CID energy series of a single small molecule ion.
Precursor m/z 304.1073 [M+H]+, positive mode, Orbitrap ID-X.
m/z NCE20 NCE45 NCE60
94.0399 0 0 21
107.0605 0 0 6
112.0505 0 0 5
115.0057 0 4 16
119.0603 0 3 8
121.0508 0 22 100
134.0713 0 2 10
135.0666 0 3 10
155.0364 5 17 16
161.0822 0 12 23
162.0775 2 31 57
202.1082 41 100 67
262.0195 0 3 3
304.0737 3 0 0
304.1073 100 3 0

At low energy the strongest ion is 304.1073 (C13H15ClN7+), but at high energy 121.0508 (C5H5N4+) outgrows it.
Composition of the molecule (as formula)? C13H14ClN7
Annotation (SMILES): Cc1nnc2c(N3CC(Cn4cc(Cl)cn4)C3)nccn12
